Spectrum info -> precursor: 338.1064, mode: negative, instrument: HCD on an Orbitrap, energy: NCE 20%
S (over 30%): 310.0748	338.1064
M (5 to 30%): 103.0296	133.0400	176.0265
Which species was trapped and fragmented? [M-H]-. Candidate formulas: C19H18ClN3O (-0.5 ppm), C16H21NO5S (-1.1 ppm), C12H17F4N5S (-1.2 ppm), C13H19F2NO7 (+2.1 ppm); 32 CHNOPSFCl formulas within 5 ppm. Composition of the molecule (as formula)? C19H18ClN3O. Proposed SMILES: CCn1cc(-c2ccc(Cl)cc2)cc1C(=O)NCc1cccnc1. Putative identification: 4-(4-CHLOROPHENYL)-1-ETHYL-N-[(PYRIDIN-3-YL)METHYL]-1H-PYRROLE-2-CARBOXAMIDE.
